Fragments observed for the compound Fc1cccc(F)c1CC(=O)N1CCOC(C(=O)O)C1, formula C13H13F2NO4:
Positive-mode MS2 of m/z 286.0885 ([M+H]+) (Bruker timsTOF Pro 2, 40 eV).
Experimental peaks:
86.0607 29 C4H8NO+
101.0208 4
127.0360 100 C7H5F2+
132.0661 6 C5H10NO3+
Collision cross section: 154.8
